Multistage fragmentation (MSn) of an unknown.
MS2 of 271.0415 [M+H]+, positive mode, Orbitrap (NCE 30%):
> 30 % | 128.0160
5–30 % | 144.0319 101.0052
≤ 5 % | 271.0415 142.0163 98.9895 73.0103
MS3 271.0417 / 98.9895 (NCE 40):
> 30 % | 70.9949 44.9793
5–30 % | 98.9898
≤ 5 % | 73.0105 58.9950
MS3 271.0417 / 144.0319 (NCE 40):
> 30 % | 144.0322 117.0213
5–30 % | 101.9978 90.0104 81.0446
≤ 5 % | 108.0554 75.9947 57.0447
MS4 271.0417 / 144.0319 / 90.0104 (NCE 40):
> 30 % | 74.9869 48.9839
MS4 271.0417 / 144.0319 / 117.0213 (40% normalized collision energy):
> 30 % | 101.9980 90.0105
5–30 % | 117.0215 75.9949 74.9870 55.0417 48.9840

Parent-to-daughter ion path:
C10H12ClN4OS+, minus C6H9ClN4 gives C4H3OS+
C10H12ClN4OS+, minus C5H5NOS gives C5H7ClN3+, minus C2H2N2 gives C3H5ClN+
C10H12ClN4OS+, minus C5H5NOS gives C5H7ClN3+, minus CHN gives C4H6ClN2+
What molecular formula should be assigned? C10H11ClN4OS. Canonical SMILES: COc1nscc1CN(C)c1ncncc1Cl.
